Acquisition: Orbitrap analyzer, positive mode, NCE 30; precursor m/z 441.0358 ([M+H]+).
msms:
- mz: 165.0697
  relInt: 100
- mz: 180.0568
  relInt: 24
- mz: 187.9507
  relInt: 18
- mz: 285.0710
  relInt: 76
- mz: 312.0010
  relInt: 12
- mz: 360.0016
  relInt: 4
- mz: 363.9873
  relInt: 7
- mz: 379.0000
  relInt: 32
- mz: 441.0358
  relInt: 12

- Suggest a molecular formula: C17H15BrF2N4O3
- The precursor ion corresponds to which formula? C17H16BrF2N4O3+
- What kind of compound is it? Benzene and substituted derivatives / Benzoic acids and derivatives
- SMILES: Cn1cnc2c(F)c(Nc3ccc(Br)cc3F)c(C(=O)NOCCO)cc21
- Identify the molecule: Binimetinib
